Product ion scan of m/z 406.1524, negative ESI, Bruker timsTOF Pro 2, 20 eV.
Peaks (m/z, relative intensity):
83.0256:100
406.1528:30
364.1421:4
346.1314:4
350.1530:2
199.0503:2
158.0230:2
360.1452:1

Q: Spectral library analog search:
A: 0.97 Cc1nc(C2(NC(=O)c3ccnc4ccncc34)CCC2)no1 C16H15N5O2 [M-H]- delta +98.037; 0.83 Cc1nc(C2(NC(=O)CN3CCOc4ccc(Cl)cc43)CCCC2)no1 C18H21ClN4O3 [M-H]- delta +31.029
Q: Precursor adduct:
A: [M-H]-
Q: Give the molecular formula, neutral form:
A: C21H21N5O4
Q: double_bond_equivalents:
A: 14
Q: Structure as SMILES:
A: Cc1nc(C2(NC(=O)c3cc(-c4ccco4)nc4onc(C)c34)CCCCC2)no1
